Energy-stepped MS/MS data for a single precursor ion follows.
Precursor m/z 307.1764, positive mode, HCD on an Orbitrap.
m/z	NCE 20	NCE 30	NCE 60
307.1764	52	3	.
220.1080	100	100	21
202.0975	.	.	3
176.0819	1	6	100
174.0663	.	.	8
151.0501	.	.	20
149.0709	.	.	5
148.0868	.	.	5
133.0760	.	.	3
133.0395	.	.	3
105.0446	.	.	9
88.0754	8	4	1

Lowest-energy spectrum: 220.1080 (C11H14N3O2+) on top. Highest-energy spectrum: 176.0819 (C9H10N3O+) on top.
Adduct: [M+H]+
Fragments: 220.1080 C11H14N3O2+, 176.0819 C9H10N3O+
Formula: C15H22N4O3
Smiles: Cc1nc(N2CCOCC2)ccc1NC(=O)N1CC(CO)C1
